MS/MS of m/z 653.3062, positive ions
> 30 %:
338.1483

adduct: [2M+Na]+
neutral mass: 315.1583
formula: C17H21N3O3
fragments: 338.1483 C17H21N3NaO3+
rdbe: 9
instrument: Bruker timsTOF Pro 2
collision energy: 40 eV
ccs: 256.3
